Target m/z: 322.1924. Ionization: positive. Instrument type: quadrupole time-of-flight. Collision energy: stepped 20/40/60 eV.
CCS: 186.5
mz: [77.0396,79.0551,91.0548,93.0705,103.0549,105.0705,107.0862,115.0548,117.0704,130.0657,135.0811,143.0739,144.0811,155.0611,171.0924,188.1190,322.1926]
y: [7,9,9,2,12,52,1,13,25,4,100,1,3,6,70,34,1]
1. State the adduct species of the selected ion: [M+H]+
2. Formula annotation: C20H23N3O
3. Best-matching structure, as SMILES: CC(NCc1cccc(-c2cnn(C)c2)c1)c1cccc(CO)c1
4. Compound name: {3-[1-({[3-(1-methyl-1H-pyrazol-4-yl)phenyl]methyl}amino)ethyl]phenyl}methanol
